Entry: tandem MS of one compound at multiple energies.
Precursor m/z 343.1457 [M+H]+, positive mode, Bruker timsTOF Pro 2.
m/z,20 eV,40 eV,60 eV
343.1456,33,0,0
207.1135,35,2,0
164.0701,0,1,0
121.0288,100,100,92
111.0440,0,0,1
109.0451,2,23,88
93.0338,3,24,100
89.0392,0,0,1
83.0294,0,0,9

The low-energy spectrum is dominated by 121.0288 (C7H5O2+), the high-energy spectrum by 93.0338 (C6H5O+).
MS2 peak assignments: 121.0288 C7H5O2+, 109.0451 C7H6F+, 93.0338 C6H5O+. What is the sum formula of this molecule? C19H19FN2O3. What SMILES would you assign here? O=C(Cc1ccc(F)cc1)N1CCN(C(=O)c2cccc(O)c2)CC1.
